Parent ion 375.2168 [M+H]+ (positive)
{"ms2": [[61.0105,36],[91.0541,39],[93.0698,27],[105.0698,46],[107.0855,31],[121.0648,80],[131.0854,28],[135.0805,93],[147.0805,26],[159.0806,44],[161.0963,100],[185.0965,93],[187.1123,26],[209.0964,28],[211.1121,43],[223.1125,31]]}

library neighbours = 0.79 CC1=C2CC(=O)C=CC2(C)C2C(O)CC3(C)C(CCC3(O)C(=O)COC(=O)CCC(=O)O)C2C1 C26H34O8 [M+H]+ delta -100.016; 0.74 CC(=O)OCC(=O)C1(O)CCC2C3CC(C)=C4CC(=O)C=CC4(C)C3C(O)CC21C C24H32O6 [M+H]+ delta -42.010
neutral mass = 374.2093
formula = C22H30O5
instrument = Orbitrap ID-X
collision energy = 60% (normalized)
